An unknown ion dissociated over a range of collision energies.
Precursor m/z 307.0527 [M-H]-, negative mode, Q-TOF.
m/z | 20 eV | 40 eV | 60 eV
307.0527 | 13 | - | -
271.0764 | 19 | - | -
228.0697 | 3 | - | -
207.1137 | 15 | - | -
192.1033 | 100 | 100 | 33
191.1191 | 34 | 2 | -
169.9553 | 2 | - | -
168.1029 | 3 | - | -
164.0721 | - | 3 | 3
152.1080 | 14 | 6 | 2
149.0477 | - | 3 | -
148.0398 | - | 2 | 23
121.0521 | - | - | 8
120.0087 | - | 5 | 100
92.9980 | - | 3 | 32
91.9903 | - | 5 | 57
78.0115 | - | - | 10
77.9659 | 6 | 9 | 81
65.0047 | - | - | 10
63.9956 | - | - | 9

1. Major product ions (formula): 271.0764 C11H15N2O4S-, 192.1033 C11H14NO2-, 148.0398 C8H6NO2-, 92.9980 C5HO2-, 77.9659 NO2S-
2. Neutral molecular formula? C11H17ClN2O4S
3. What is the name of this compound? N-butyl-5-chloro-N-ethyl-4-sulfamoylfuran-2-carboxamide
4. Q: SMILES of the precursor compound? O=S(N)(=O)c1cc(C(=O)N(CC)CCCC)oc1Cl
